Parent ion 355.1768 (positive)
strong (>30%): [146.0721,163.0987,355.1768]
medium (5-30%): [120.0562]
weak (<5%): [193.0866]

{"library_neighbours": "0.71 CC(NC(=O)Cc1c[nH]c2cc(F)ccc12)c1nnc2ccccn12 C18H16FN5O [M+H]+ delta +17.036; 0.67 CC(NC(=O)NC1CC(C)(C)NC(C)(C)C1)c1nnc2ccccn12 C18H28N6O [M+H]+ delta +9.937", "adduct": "[M+H]+", "neutral_mass": "354.1692", "formula": "C19H22N4O3", "fragments": "163.0987 C8H11N4+, 146.0721 C8H8N3+, 120.0562 C6H6N3+", "groups": "amide; methoxy; benzene ring; pyridine", "smiles": "COc1cccc(CCC(=O)NC(C)c2nnc3ccccn23)c1OC", "instrument": "Bruker timsTOF Pro 2", "collision_energy": "20 eV", "ccs": "172.5"}
